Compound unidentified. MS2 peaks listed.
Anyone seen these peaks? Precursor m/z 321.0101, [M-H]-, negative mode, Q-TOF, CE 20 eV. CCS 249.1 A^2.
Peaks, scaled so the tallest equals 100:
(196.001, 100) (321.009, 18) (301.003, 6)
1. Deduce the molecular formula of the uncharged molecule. C10H9F3N4OS2
2. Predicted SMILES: Cc1ccsc1-c1nsc(NC(=O)NCC(F)(F)F)n1
